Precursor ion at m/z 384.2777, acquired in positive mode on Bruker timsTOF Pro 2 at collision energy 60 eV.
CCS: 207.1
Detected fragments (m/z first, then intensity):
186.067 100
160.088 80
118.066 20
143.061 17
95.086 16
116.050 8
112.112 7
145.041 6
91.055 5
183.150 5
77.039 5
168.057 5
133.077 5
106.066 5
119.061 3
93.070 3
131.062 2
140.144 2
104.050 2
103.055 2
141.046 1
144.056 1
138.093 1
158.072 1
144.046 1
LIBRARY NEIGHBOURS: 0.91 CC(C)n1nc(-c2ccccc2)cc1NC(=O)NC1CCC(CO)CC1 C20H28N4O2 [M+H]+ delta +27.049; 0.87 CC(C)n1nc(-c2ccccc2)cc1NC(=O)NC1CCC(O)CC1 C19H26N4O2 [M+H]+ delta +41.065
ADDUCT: [M+H]+
NEUTRAL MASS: 383.2685
CANDIDATE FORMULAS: C21H38ClN3O (+0.2 ppm), C20H38N3O2P (+0.7 ppm), C17H39FN3O3P (-2.3 ppm), C22H33N5O (+5.0 ppm); 18 CHNOPSFCl formulas within 10 ppm
FORMULA: C22H33N5O
FRAGMENTS: 186.067 C10H8N3O+; 160.088 C9H10N3+; 143.061 C9H7N2+; 118.066 C8H8N+; 95.086 C7H11+
RDBE: 9
SMILES: O=C(Nc1cc(-c2ccccc2)nn1C(C)C)NC1CCC(CN(C)C)CC1
